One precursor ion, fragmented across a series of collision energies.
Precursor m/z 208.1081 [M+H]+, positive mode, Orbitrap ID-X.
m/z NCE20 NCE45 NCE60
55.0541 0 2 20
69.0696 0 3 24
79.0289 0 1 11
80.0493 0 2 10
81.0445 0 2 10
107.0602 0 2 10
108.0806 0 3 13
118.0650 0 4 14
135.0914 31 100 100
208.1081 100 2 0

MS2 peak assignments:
79.0289 C4H3N2+; 69.0696 C5H9+; 55.0541 C4H7+
What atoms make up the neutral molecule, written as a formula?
C10H13N3O2
What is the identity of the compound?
6-(piperidin-1-yl)pyrimidine-4-carboxylic acid
Putative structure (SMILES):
C1CCN(c2cc(C(=O)O)ncn2)CC1
